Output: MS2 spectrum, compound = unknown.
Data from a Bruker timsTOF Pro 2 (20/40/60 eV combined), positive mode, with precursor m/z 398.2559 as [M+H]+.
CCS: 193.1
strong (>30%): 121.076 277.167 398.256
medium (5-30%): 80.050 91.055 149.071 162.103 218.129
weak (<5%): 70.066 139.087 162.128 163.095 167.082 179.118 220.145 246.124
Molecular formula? C22H31N5O2. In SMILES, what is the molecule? CNC(=O)CN(CC(C)N(C)Cc1ccccc1)C(=O)c1nc(C)c(C)nc1C.
